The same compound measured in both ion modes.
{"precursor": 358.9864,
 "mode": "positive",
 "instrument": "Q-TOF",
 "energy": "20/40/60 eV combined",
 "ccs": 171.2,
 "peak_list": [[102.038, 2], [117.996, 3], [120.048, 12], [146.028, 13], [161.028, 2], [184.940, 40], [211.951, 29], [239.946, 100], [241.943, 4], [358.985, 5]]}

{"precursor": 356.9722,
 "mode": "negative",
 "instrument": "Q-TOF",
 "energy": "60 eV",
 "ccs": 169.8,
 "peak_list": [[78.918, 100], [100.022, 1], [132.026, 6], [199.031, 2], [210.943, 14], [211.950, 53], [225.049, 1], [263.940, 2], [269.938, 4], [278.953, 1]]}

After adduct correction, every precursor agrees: 357.9791 from 358.9864 as [M+H]+, 357.9795 from 356.9722 as [M-H]-.
Formula	C13H12BrFN2O2S
Fragments	from the [M-H]- precursor, 211.950 C8H4BrFN-, 132.026 C8H3FN-, 78.918 Br-
Smiles	O=C(c1cc2c(F)cc(Br)cc2[nH]1)N1CCS(=O)CC1
